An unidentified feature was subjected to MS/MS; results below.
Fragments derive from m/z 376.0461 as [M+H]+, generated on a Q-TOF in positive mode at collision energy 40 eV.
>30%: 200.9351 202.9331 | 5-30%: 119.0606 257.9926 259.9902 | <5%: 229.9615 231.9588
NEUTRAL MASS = 375.0383
PRECURSOR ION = C17H16BrFN3O+
FRAGMENTS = 257.9926 C10H10BrFNO+; 200.9351 C7H3BrFO+; 119.0606 C7H7N2+
FORMULA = C17H15BrFN3O
SMILES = C(=O)(NCCCn1cnc2ccccc21)c1cc(F)ccc1Br
NAME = N-[3-(1H-1,3-benzodiazol-1-yl)propyl]-2-bromo-5-fluorobenzamide
